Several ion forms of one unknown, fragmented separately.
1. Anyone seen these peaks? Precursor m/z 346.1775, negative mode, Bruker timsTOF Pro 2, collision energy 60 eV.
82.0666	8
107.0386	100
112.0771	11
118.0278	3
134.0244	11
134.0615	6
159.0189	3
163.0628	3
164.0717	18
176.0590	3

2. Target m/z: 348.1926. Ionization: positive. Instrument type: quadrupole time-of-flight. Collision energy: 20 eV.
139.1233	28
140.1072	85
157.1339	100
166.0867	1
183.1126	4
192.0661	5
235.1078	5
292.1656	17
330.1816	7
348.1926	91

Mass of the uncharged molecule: 347.1848 from 346.1775 as [M-H]-, 347.1853 from 348.1926 as [M+H]+.
1. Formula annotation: C18H25N3O4
2. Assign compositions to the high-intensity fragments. from the [M-H]- precursor, 164.0717 C9H10NO2-, 134.0244 C7H4NO2-, 112.0771 C6H10NO-, 107.0386 C6H5NO-, 82.0666 C5H8N-
3. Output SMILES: CCC(=O)Nc1ccc(O)c(C(=O)NCCN2CCCCCC2=O)c1
